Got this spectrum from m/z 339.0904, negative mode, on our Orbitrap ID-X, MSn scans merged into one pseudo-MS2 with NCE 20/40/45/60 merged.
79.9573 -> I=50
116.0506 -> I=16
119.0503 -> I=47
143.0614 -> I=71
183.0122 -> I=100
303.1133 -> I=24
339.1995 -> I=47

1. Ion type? [M+Cl]-
2. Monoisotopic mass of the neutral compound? 304.1212
3. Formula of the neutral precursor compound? C19H16N2O2
4. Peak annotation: 303.1133 C19H15N2O2-; 143.0614 C9H7N2-; 119.0503 C8H7O-; 116.0506 C8H6N-
5. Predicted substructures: amide, benzene ring, pyridine
6. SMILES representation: O=C(Nc1cnc2ccccc2c1)C1CCOc2ccccc21
